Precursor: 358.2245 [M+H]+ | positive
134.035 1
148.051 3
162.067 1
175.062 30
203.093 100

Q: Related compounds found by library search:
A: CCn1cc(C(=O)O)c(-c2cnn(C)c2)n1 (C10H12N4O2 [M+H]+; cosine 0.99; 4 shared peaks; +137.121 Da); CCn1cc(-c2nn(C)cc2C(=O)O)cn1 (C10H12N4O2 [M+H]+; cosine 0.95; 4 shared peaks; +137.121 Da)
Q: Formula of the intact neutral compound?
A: C19H27N5O2
Q: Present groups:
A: amide; pyrrolidine; pyrazole
Q: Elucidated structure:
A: CCOC1CC2(CCN(C(=O)c3cn(CC)nc3-c3cnn(C)c3)C2)C1
Q: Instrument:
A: Bruker timsTOF Pro 2
Q: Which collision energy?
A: 40 eV
Q: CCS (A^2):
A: 194.9
